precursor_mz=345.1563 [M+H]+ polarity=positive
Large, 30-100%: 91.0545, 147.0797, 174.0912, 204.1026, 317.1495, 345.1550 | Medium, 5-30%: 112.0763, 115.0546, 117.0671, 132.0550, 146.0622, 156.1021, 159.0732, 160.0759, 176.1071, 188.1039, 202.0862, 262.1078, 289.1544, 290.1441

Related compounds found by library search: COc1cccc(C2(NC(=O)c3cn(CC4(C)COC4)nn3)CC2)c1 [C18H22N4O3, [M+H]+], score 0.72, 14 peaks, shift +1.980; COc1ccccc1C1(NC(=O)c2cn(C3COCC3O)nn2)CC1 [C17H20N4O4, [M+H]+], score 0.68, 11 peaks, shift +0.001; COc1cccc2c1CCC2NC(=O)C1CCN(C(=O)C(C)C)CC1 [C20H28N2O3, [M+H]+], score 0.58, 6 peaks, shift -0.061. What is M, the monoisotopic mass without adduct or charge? 344.1485. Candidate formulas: C17H20N4O4 (+1.7 ppm), C15H25N2O5P (-3.2 ppm), C13H28O8S (-4.3 ppm), C11H22F2N4O6 (-5.0 ppm); 61 CHNOPSFCl formulas within 10 ppm. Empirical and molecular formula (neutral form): C17H20N4O4. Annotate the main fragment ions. 174.0912 C11H12NO+; 160.0759 C10H10NO+; 147.0797 C10H11O+; 132.0550 C7H6N3+; 115.0546 C9H7+; 91.0545 C7H7+. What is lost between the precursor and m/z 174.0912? C6H9N3O3. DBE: 10. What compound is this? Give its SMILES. COc1ccc(C2(NC(=O)c3cn(C4COCC4O)nn3)CC2)cc1. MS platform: Bruker timsTOF Pro 2. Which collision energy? stepped 20/40/60 eV. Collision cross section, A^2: 186.6.
